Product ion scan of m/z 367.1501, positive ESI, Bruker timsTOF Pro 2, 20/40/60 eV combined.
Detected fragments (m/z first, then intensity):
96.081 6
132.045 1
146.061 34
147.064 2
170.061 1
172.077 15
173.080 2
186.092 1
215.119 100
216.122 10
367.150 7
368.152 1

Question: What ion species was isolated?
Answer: [M+H]+
Question: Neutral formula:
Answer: C16H17F3N6O
Question: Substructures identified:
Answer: tertiary amine; benzene ring; piperidine; trifluoromethyl
Question: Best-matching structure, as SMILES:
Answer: FC(F)(F)Cn1nnnc1CN1CCCC(c2nc3ccccc3o2)C1
